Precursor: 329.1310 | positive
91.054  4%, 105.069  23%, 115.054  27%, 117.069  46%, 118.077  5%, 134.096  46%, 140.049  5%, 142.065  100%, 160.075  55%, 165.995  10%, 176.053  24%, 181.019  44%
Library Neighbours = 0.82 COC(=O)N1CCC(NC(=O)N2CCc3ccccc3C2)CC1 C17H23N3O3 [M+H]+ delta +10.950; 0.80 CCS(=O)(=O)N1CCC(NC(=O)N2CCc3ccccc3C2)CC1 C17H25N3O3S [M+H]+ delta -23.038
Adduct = [M+H]+
Candidate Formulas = C8H18F2N8O2S (-1.3 ppm), C18H20N2O2S (-2.5 ppm), C12H25ClN2O4S (+4.2 ppm); 32 CHNOPSFCl formulas within 5 ppm
Formula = C18H20N2O2S
Diagnostic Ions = 91.054 = benzyl/tropylium
Name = N-(2,5-dimethoxyphenyl)-3,4-dihydro-2(1H)-isoquinolinecarbothioamide
Smiles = COc1ccc(OC)c(NC(=S)N2CCc3ccccc3C2)c1
Instrument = Orbitrap ID-X
Collision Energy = NCE 60
